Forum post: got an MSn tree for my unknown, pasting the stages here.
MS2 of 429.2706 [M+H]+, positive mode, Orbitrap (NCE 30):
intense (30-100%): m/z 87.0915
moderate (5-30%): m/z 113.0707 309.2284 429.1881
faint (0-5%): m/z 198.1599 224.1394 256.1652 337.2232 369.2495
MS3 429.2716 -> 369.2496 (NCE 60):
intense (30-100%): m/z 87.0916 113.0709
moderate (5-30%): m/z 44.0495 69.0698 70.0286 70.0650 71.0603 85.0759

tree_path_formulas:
C20H37N4O6+ -(C2H4O2)-> C18H33N4O4+
MolecularFormula: C20H36N4O6
Inferred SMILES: CCC(C)C(NC(=O)N1CCN(C(=O)NC(C(=O)OC)C(C)CC)CC1)C(=O)OC
